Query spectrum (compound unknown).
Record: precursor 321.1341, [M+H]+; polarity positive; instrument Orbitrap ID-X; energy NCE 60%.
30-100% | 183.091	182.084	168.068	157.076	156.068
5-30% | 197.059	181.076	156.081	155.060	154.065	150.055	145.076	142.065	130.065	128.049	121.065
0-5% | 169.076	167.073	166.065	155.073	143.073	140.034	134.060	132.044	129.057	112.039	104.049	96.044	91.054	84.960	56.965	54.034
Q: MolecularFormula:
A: C18H16N4O2
Q: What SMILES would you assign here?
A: NC(=O)c1cc(OC2CN(c3ccnc4ccccc34)C2)ccn1
